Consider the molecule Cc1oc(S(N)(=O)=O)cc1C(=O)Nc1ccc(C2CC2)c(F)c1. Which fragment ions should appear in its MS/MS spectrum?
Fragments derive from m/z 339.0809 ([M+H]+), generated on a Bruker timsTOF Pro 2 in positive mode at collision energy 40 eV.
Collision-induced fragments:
{"ions": {"189.9982": 59, "188.0019": [1000, "C6H6NO4S+"], "128.9642": [28, "C4HO3S+"], "109.0288": [45, "C6H5O2+"], "97.0287": 37}}
CCS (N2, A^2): 187.7
